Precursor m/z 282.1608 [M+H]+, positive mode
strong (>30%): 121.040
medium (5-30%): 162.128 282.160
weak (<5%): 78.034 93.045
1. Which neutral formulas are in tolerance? C9H21ClFN7 (+1.5 ppm), C14H20FN3O2 (-1.5 ppm), C17H19N3O (+2.5 ppm); 14 CHNOPSFCl formulas within 10 ppm
2. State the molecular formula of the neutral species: C17H19N3O
3. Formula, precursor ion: C17H20N3O+
4. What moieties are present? urea, benzene ring, pyridine, piperidine
5. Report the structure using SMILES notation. O=C(Nc1cccnc1)N1CCC(c2ccccc2)CC1
6. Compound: 4-phenyl-N-(pyridin-3-yl)piperidine-1-carboxamide
7. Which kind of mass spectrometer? Bruker timsTOF Pro 2
8. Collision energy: stepped 20/40/60 eV
9. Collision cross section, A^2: 177.2
